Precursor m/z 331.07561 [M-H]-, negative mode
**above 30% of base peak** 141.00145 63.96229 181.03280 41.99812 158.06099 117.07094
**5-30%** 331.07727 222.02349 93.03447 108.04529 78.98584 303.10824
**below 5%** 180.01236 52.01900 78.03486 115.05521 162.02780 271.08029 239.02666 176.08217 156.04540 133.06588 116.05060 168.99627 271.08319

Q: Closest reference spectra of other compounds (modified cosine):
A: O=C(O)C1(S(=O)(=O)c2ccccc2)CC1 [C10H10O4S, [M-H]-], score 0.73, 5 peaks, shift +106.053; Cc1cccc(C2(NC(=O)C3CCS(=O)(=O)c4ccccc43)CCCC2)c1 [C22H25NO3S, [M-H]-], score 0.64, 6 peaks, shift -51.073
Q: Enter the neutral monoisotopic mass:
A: 332.0831
Q: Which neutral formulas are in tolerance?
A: C16H16N2O4S (-0.6 ppm), C11H17ClN6O2S (+2.0 ppm), C9H10F6N6O (+2.6 ppm), C16H14ClFN4O (-3.4 ppm); 46 CHNOPSFCl formulas within 5 ppm
Q: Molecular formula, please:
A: C16H16N2O4S
Q: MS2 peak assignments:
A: 181.03280 C9H9O2S-, 158.06099 C10H8NO-, 141.00145 C6H5O2S-, 63.96229 O2S-, 41.99812 CNO-
Q: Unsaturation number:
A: 10
Q: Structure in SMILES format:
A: O=C(NOCc1cccnc1)C1CCS(=O)(=O)c2ccccc21
Q: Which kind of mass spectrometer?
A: Orbitrap ID-X, MSn scans merged into one pseudo-MS2
Q: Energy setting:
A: merged NCE 20/30/40/60
